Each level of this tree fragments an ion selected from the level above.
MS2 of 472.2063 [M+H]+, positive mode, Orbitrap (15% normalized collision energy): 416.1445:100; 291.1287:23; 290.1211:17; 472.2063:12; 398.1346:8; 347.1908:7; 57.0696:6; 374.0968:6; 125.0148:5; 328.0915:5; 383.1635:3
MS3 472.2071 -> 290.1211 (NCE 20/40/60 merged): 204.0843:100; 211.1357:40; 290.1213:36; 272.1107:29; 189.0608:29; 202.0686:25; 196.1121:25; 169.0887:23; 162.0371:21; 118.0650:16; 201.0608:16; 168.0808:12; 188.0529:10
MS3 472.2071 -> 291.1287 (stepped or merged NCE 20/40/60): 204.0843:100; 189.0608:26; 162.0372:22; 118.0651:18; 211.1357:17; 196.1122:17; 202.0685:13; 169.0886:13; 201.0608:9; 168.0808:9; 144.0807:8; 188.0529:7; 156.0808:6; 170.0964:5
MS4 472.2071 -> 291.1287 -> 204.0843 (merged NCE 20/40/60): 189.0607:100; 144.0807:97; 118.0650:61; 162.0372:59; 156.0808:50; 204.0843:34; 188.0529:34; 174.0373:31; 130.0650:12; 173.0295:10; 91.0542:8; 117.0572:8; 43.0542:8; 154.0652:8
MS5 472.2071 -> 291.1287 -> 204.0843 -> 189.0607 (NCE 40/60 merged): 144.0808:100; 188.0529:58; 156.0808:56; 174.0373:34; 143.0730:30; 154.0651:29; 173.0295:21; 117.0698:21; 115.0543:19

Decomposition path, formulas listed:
C27H35ClNO2S+ -(C11H15Cl)-> C16H20NO2S+
C27H35ClNO2S+ -(C11H14Cl)-> C16H21NO2S+
Molecular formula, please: C27H34ClNO2S. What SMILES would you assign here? CC(C)c1ccc2c(c1)c(SC(C)(C)C)c(CC(C)(C)C(=O)O)n2Cc1ccc(Cl)cc1.
